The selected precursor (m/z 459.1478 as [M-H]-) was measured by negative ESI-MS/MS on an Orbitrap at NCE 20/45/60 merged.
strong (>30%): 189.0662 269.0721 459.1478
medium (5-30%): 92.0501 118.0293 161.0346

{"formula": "C25H21FN4O4", "smiles": "n1(CC)c(=O)[nH]c2cc(C(=O)Nc3ccc(C(=O)NCc4ccc(F)cc4)cc3)ccc2c1=O"}
